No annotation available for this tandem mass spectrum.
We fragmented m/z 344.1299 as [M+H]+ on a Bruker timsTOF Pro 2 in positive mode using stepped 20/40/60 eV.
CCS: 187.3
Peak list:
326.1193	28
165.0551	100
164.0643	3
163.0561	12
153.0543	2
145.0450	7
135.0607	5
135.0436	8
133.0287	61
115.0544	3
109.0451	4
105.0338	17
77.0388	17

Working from [M+H]+: M = 344.1299 - 1.0073 = 343.1226 Da.
With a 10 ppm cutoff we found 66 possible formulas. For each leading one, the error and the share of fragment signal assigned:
C19H18FNO4 +1.9 ppm, 95%
C14H19ClFN5O2 +4.4 ppm, 90%
C13H19FN5O3P +4.9 ppm, 88%
Fragment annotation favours C19H18FNO4, with a +1.9 ppm error and RDBE of 11.
What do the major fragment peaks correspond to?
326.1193 C19H17FNO3+, loss of water (H2O)
165.0551 C9H9O3+, loss of C10H10FNO
133.0287 C8H5O2+, loss of C11H14FNO2
105.0338 C7H5O+, loss of C12H14FNO3; benzoyl
77.0388 C6H5+, loss of C13H14FNO4; phenyl
The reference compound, c1cc(C2CC2C(=O)NCc2ccc(OC)c(C(=O)O)c2)ccc1F, has the formula C19H18FNO4.
